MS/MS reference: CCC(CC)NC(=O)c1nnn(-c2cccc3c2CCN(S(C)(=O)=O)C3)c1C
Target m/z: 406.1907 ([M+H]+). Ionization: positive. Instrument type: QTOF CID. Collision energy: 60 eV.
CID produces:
tall (>30%) | 143.074, 144.082, 156.082, 157.088, 158.095, 184.077
medium (5-30%) | 169.079, 171.092, 183.093 [C12H11N2+], 184.099, 185.107, 211.088 [C13H11N2O+]
